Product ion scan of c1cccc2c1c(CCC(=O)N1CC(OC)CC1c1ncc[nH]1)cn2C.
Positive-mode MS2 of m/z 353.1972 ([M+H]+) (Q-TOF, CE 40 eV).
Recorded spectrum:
69.046   8 "C3H5N2+"
100.076   13 "C5H10NO+"
119.061   31 "C7H7N2+"
144.081   100 "C10H10N+"
168.114   7 "C8H14N3O+"
Ion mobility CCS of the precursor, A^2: 177.6
